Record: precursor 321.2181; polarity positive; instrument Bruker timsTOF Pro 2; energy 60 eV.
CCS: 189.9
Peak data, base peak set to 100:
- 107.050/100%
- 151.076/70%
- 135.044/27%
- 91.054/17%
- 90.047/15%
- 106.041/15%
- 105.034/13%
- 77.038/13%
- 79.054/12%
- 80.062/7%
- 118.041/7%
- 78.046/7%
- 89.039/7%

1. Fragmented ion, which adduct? [M+H]+
2. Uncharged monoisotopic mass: 320.2100
3. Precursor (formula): C18H29N2O3+
4. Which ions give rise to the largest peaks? 151.076 C9H11O2+; 135.044 C8H7O2+; 107.050 C7H7O+; 106.041 C7H6O+; 105.034 C7H5O+; 91.054 C7H7+; 90.047 C7H6+; 77.038 C6H5+
5. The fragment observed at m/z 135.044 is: C8H7O2+
6. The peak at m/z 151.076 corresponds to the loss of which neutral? C9H18N2O
7. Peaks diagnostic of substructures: 107.050 = hydroxybenzyl, 91.054 = benzyl/tropylium, 77.038 = phenyl
8. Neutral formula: C18H28N2O3
9. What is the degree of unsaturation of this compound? 6
10. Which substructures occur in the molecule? amide; methoxy; secondary amine; benzene ring
11. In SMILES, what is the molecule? COc1ccc(CNCCC(=O)NC2CCCCC2)cc1OC
